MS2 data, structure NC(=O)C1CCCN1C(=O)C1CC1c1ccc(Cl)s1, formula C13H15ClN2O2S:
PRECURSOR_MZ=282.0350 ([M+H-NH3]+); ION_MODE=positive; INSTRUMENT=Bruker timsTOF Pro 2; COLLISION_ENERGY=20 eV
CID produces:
mz,intensity
254.0413,0.06
219.0583,0.03
184.9829,1.00
181.0850,0.04
162.0666,0.03
151.0223,0.02
150.0136,0.47
149.0055,0.10
106.0288,0.04
70.0653,0.11
Collision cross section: 171.5
